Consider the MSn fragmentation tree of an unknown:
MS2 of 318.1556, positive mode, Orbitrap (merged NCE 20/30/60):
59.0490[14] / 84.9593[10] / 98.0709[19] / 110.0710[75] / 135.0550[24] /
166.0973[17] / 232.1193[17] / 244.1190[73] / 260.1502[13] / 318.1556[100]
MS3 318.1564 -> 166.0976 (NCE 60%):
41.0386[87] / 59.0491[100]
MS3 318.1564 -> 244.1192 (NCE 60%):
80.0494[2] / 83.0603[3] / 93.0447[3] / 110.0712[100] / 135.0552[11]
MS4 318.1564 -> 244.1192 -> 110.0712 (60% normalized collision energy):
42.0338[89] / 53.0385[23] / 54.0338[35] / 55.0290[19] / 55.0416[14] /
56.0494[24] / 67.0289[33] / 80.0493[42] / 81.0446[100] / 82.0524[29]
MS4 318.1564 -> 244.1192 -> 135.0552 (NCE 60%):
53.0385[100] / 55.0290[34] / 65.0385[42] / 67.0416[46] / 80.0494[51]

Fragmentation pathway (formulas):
C15H20N5O3+ -(C7H8N2O2)-> C8H12N3O+
C15H20N5O3+ -(C3H6O2)-> C12H14N5O+ -(C7H6N2O)-> C5H8N3+
C15H20N5O3+ -(C3H6O2)-> C12H14N5O+ -(C5H7N3)-> C7H7N2O+
Q: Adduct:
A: [M+H]+
Q: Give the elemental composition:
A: C15H19N5O3
Q: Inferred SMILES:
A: CCOCC(=O)Nc1cc(C)nn1-c1nc(=O)c2c([nH]1)CCC2
